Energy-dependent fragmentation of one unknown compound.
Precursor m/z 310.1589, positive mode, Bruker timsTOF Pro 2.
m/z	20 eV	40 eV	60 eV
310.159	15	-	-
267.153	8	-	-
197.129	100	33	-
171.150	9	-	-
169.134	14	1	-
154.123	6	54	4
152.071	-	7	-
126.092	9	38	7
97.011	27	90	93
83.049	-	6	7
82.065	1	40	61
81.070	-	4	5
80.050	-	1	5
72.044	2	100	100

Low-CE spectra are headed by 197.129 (C10H17N2O2+); high-CE spectra are headed by 72.044 (C3H6NO+).
Adduct	[M+H]+
Fragments	197.129 C10H17N2O2+, 169.134 C9H17N2O+, 154.123 C9H16NO+, 126.092 C7H12NO+, 97.011 C5H5S+, 82.065 C5H8N+, 72.044 C3H6NO+
Formula	C15H23N3O2S
Smiles	CN(C)C(=O)CC1CCN(C(=O)NCc2ccsc2)CC1
